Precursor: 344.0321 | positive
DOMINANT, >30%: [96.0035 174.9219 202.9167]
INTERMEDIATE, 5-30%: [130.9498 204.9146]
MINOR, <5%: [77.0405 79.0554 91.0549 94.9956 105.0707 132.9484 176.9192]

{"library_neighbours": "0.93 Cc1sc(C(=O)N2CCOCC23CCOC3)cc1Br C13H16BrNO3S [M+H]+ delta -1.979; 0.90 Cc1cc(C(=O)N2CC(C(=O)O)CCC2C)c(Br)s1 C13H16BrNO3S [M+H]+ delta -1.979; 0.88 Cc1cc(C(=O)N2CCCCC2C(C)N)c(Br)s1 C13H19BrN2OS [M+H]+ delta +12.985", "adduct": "[M+H]+", "formula": "C14H18BrNO2S", "precursor_ion": "C14H19BrNO2S+", "smiles": "Brc1sc(C)cc1C(=O)N1CCC2(CO)CCCC12", "instrument": "Bruker timsTOF Pro 2", "collision_energy": "60 eV", "ccs": "166.0"}
